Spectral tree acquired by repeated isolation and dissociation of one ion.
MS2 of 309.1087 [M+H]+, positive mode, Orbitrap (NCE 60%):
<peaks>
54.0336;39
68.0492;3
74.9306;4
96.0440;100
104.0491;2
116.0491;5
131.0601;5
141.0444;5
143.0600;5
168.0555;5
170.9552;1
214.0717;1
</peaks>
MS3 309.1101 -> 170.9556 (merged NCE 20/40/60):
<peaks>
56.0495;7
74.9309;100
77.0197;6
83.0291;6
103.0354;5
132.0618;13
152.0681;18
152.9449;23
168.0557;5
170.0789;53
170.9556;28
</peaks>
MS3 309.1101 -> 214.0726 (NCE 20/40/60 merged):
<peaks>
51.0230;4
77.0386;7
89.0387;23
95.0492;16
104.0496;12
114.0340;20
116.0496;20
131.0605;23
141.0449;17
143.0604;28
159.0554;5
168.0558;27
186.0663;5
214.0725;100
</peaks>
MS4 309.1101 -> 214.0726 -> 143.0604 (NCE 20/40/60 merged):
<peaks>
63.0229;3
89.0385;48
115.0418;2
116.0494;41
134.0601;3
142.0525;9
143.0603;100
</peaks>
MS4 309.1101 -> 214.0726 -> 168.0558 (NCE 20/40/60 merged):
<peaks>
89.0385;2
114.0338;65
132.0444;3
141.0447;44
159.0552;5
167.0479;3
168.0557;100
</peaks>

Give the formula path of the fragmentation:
C15H13N6O2+ -(C5H5NO)-> C10H8N5O+ -(H2N2O)-> C10H6N3+
{"formula": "C15H12N6O2", "smiles": "Cc1cnc(Cn2cnc3c(nnn3-c3ccccc3)c2=O)o1", "name": "6-[(5-methyl-1,3-oxazol-2-yl)methyl]-3-phenyl-3H,6H,7H-[1,2,3]triazolo[4,5-d]pyrimidin-7-one"}
